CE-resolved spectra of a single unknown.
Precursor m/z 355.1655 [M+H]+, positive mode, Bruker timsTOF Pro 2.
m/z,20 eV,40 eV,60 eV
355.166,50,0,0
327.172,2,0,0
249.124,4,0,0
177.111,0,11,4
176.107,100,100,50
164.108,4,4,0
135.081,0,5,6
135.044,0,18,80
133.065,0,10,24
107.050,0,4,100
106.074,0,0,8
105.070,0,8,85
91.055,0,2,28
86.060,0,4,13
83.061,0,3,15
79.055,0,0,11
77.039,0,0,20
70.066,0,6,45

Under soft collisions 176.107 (C11H14NO+) leads; under hard collisions 107.050 (C7H7O+) leads.
fragments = 176.107 C11H14NO+; 135.044 C8H7O2+; 133.065 C9H9O+; 107.050 C7H7O+; 105.070 C8H9+; 91.055 C7H7+; 86.060 C4H8NO+; 83.061 C4H7N2+
formula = C20H22N2O4
smiles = CC(C(=O)NCc1ccc(C(=O)O)cc1)N1CCOc2ccccc2C1
